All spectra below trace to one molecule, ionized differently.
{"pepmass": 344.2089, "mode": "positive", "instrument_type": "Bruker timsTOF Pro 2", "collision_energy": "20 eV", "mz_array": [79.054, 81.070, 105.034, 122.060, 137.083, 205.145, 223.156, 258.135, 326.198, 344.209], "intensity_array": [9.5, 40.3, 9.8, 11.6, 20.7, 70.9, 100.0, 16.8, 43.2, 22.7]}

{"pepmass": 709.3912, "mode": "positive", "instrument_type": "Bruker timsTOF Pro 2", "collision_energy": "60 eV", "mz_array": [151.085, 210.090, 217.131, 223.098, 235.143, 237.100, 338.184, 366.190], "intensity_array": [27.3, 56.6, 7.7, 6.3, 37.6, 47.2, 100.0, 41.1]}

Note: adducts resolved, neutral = 343.2016 from 344.2089 as [M+H]+, 343.2010 from 709.3912 as [2M+Na]+.
Q: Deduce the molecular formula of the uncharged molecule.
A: C18H25N5O2
Q: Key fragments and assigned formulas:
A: from the [2M+Na]+ precursor, 366.190 C18H25N5NaO2+, 210.090 C12H13NNaO+
Q: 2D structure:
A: CC(C)(O)CCn1nnc(C2(NC(=O)c3ccccc3)CCCC2)n1
